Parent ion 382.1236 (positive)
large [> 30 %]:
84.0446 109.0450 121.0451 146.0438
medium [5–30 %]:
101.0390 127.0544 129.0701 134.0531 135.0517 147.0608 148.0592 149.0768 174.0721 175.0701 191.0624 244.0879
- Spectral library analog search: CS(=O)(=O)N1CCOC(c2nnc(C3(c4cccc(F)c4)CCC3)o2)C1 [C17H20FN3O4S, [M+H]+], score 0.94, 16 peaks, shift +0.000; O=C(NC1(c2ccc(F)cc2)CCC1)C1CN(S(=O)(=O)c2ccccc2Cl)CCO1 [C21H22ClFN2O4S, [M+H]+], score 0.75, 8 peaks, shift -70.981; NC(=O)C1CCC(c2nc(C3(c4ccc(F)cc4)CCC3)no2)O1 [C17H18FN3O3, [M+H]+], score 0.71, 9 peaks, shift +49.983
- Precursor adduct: [M+H]+
- Which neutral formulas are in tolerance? C11H19F4N3O7 (+1.1 ppm), C17H20FN3O4S (+1.2 ppm), C11H24N7O2PS2 (-1.9 ppm), C14H16FN7O5 (-8.8 ppm); 126 CHNOPSFCl formulas within 10 ppm
- State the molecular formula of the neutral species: C17H20FN3O4S
- Give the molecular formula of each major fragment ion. 121.0451 C8H6F+; 109.0450 C7H6F+; 84.0446 C4H6NO+
- Identify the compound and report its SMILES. CS(=O)(=O)N1CCOC(c2nnc(C3(c4ccc(F)cc4)CCC3)o2)C1
- MS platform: Bruker timsTOF Pro 2
- Energy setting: 60 eV
- Collision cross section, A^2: 183.8
